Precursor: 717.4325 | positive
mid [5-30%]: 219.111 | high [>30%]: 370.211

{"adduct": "[2M+Na]+", "neutral_mass": "347.2209", "formula": "C19H29N3O3", "smiles": "COc1ccc(CN(C)C(=O)NCCNC(=O)CC2CCCC2)cc1", "instrument": "Bruker timsTOF Pro 2", "collision_energy": "60 eV", "ccs": "275.3"}
